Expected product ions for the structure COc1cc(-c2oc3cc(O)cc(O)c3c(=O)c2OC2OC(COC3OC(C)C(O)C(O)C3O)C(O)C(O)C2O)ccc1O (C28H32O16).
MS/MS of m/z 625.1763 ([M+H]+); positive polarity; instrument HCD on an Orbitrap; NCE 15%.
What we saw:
71.0488;6 = C4H7O+ / 85.0280;14 = C4H5O2+ / 129.0542;11 = C6H9O3+ / 147.0648;4 = C6H11O4+ / 317.0658;100 = C16H13O7+ / 479.1186;2 = C22H23O12+
